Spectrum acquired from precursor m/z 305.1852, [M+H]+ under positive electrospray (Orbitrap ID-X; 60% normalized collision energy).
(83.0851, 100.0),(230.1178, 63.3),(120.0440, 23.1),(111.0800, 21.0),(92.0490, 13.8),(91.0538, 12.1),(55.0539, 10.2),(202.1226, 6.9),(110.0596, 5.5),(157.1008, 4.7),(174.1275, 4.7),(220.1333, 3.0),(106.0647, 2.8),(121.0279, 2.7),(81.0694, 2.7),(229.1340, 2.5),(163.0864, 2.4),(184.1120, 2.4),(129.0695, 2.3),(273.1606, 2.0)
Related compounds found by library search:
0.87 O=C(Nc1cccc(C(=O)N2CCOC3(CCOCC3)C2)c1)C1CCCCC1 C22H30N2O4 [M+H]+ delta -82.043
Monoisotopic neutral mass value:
304.1787
Which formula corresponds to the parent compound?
C17H24N2O3
If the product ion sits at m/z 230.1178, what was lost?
C3H9NO
Ring/double-bond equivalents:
7
What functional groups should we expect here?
amide; methoxy; benzene ring
Top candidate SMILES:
COCCNC(=O)c1cccc(NC(=O)C2CCCCC2)c1
